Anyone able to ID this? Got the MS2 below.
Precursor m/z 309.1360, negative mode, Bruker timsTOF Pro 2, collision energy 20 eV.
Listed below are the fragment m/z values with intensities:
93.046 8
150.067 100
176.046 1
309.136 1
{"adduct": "[M-H]-", "precursor_ion": "C17H17N4O2-", "formula": "C17H18N4O2", "rdbe": "11", "smiles": "CNC(=O)c1cccc(NC(=O)NC2Cc3ccccc3C2)n1"}
